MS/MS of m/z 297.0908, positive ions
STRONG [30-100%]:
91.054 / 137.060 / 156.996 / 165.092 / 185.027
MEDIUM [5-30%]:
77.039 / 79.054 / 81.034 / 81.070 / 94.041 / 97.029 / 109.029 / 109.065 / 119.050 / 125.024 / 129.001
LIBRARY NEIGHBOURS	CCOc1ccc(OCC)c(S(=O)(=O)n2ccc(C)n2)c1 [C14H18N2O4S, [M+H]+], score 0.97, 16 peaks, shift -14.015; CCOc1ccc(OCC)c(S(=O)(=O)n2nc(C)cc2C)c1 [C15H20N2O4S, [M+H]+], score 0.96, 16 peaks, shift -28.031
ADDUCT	[M+H]+
NEUTRAL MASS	296.0831
FORMULA	C13H16N2O4S
FRAGMENTS	185.027 C8H9O3S+; 165.092 C10H13O2+; 137.060 C8H9O2+; 109.065 C7H9O+; 91.054 C7H7+
SMILES	CCOc1ccc(OCC)c(S(=O)(=O)n2cccn2)c1
INSTRUMENT	Bruker timsTOF Pro 2
COLLISION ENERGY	stepped 20/40/60 eV
CCS	161.3
